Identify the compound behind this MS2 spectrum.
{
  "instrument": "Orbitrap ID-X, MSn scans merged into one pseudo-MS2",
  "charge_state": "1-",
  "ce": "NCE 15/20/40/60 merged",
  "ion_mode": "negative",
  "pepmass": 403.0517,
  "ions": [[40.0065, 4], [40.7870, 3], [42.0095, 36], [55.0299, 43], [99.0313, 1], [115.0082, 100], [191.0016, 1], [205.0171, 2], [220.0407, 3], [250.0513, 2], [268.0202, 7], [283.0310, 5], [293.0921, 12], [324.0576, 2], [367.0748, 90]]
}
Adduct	[M+Cl]-
Neutral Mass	368.0822
Neutral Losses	ClH (hydrogen chloride) to 367.0748
Formula	C14H17ClN6O2S
Rdbe	9
Groups	amide; aniline nitrogen; thioether; benzene ring; morpholine; aryl chloride
Smiles	c1(Cl)ccc(N2CCOCC2)c(NC(=O)CSc2nnnn2C)c1
